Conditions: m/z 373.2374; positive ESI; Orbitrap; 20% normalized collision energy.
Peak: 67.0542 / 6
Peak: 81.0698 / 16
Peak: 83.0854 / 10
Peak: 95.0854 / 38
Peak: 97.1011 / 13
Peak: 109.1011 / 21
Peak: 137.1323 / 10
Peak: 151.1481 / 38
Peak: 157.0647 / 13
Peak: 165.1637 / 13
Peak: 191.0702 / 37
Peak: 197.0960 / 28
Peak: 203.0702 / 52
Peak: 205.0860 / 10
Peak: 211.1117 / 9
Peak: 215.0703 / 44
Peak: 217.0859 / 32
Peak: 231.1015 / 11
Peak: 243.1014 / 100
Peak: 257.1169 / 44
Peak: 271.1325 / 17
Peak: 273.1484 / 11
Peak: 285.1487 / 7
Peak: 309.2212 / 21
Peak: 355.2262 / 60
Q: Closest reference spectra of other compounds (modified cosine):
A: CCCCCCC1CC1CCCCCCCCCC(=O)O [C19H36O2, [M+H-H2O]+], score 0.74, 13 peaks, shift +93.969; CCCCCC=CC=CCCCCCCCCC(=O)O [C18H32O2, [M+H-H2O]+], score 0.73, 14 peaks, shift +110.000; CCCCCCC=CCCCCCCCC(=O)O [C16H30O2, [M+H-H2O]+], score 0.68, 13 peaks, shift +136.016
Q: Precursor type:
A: [M+H-H2O]+
Q: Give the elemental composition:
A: C23H34O5
Q: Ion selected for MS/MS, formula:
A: C23H33O4+
Q: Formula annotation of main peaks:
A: 355.2262 C23H31O3+, 243.1014 C15H15O3+, 203.0702 C12H11O3+
Q: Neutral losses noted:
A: H2O (water) to 355.2262
Q: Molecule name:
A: Treprostinil
Q: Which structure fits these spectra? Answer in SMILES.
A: CCCCCC(O)CCC1C(O)CC2Cc3c(cccc3OCC(=O)O)CC21
